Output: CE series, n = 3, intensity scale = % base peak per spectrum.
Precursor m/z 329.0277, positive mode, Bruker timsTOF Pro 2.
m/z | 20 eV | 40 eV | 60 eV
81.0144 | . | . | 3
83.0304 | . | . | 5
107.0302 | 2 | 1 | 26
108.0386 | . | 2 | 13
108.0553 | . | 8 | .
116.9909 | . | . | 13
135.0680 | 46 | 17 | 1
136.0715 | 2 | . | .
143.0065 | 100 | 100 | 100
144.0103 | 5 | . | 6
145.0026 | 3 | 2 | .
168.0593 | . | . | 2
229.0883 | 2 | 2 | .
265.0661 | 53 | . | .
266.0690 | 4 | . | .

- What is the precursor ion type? [M+H]+
- Assign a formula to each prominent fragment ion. 143.0065 C7H5ClF+; 108.0386 C7H5F+; 107.0302 C7H4F+
- Formula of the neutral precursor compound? C12H10ClFN4O2S
- Structure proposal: Cn1cc(C#N)c(NS(=O)(=O)Cc2ccc(Cl)c(F)c2)n1
